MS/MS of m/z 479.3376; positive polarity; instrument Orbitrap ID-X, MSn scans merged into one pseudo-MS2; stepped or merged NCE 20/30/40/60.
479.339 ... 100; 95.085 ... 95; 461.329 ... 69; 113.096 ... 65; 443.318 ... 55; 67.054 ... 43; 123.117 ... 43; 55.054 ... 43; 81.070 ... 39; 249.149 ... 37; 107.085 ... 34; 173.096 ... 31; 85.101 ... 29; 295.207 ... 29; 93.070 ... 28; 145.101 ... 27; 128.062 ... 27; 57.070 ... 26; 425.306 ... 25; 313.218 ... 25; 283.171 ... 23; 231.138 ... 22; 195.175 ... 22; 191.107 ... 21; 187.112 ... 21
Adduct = [M+H]+
Formula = C28H46O6
Class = Steroids and steroid derivatives / Bile acids, alcohols and derivatives
Smiles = CC(C)C(C)CC(O)C(C)(O)C1CCC2(O)C3=CC(=O)C4CC(O)C(O)CC4(C)C3CCC12C
Reported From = Polyporus umbellatus
